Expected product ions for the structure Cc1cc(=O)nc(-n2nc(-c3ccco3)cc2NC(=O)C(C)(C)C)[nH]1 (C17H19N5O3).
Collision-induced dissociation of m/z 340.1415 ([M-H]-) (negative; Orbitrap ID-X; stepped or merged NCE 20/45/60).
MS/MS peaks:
large, > 30 %: 125.0353 340.1414 [C17H18N5O3-]
medium, 5–30 %: 41.9981 [CNO-] 232.1091 [C12H14N3O2-]
small, ≤ 5 %: 107.0248 [C5H3N2O-] 255.1251
